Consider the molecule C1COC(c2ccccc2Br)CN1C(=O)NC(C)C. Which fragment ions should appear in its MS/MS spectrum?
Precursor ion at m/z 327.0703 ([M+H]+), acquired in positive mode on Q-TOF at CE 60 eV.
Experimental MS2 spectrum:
{"peaks": {"77.0394": [61, "C6H5+"], "90.0473": [49, "C7H6+"], "91.0553": [189, "C7H7+"], "102.0475": [122, "C8H6+"], "103.0549": [197, "C8H7+"], "104.0507": 58, "104.0627": [162, "C8H8+"], "115.0551": [123, "C9H7+"], "116.0629": [74, "C9H8+"], "117.0582": 136, "117.0702": [99, "C9H9+"], "118.0657": 555, "119.0734": 345, "127.0544": [42, "C10H7+"], "128.0629": [76, "C10H8+"], "130.0660": [999, "C9H8N+"], "132.0815": [93, "C9H10N+"], "143.0739": [61, "C10H9N+"], "144.0812": [253, "C10H10N+"], "168.9652": [284, "C7H6Br+"]}}
Ion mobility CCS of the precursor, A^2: 164.3
